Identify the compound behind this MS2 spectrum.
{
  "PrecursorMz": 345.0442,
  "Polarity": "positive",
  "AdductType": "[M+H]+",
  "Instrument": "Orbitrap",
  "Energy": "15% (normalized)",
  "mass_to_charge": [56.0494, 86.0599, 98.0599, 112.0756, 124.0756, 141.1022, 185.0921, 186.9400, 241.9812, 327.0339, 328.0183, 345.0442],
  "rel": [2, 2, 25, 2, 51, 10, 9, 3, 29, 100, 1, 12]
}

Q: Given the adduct [M+H]+, what is the neutral mass? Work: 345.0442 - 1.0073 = 344.0369 Da.
Elemental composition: C13H17BrN2O4, -0.7 ppm, RDBE 6.
What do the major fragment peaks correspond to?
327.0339 C13H16BrN2O3+, loss of water (H2O)
241.9812 C9H9BrNO2+, loss of C4H9NO2
185.0921 C8H13N2O3+, loss of C5H5BrO
141.1022 C7H13N2O+, loss of C6H5BrO3
124.0756 C7H10NO+, loss of C6H8BrNO3
98.0599 C5H8NO+, loss of C8H10BrNO3
Proposed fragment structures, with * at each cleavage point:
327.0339 *C(CNC(=O)c1cc(C)c(Br)o1)CN1CCCC1=O
241.9812 *CC(*)CNC(=O)c1cc(C)c(Br)o1
185.0921 *C(=O)NCC(O)CN1CCCC1=O
141.1022 *NCC(*)CN1CCCC1=O
The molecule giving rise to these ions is Cc1cc(C(=O)NCC(O)CN2CCCC2=O)oc1Br (C13H17BrN2O4).
